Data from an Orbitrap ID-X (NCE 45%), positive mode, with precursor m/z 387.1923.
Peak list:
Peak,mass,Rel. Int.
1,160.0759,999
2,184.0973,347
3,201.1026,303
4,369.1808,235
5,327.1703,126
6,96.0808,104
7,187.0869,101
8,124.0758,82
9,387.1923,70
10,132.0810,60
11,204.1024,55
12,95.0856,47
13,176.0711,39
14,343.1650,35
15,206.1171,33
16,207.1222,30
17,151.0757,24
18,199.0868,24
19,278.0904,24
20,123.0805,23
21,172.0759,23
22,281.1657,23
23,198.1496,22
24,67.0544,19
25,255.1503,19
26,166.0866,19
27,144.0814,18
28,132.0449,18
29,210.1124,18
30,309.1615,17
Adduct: [M+NH4]+
Neutral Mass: 369.1576
Formula: C21H23NO5
Class: Organoheterocyclic compounds > Benzazepines
Np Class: Alkaloids; Tyrosine alkaloids; Isoquinoline alkaloids
Groups: phenol; methoxy; tertiary amine; benzene ring
Smiles: COc1cc2c(cc1O)C1(OC)Cc3ccc4c(c3C1N(C)CC2)OCO4
Name: Fumaritridine
